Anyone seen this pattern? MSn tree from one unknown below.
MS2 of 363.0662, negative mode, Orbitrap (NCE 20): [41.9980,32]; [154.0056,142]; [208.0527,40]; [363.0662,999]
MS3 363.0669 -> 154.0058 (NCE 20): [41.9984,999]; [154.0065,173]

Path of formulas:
C18H17Cl2N2O2- -(C11H12ClNO)-> C7H5ClNO-
1. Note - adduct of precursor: [M-H]-
2. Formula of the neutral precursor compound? C18H18Cl2N2O2
3. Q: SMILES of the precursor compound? O=C(NCCCCNC(=O)c1cccc(Cl)c1)c1cccc(Cl)c1
